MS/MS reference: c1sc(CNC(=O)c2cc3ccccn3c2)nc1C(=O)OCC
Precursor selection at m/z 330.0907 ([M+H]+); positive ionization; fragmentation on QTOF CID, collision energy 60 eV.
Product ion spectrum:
-----
144.045 : 25
116.050 : 100
89.039 : 30
-----
CCS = 179.0
